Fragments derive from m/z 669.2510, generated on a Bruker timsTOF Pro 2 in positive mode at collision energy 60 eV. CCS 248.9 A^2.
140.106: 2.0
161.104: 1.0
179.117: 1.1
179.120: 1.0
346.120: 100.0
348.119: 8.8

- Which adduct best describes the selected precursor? [2M+Na]+
- Give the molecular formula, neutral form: C15H21N3O3S
- Which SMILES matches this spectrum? O=C(CNC(=O)c1ccsc1)NCCN1CCCCCC1=O
